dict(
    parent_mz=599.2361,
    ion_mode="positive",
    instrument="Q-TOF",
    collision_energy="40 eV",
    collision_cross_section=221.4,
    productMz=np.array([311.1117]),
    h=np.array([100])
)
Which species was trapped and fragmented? [2M+Na]+. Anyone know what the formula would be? C14H16N4O3.
